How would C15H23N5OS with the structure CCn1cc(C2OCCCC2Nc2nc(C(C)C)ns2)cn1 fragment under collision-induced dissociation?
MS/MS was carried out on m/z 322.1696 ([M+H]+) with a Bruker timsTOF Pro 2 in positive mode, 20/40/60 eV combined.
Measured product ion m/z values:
81.0451 13 [C4H5N2+]
95.0605 3 [C5H7N2+]
97.0767 3 [C5H9N2+]
109.0766 34 [C6H9N2+]
123.0562 2 [C6H7N2O+]
123.0922 9 [C7H11N2+]
137.0711 2 [C7H9N2O+]
144.0598 9 [C5H10N3S+]
151.0874 11 [C8H11N2O+]
179.1185 100 [C10H15N2O+]
226.1016 3 [C10H16N3OS+]
322.1704 19 [C15H24N5OS+]
